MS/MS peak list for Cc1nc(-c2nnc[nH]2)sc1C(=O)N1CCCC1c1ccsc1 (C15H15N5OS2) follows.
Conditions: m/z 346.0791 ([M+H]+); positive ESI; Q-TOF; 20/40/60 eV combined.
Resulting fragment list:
big peaks, 30-100%: 346.0797 [C15H16N5OS2+]	193.0184 [C7H5N4OS+]. mid-size peaks, 5-30%: 137.0427 [C8H9S+]	167.0390 [C6H7N4S+]	165.0237 [C6H5N4S+]	97.0114 [C5H5S+]	112.0224 [C5H6NS+]	166.0315 [C8H8NOS+].
CCS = 175.8
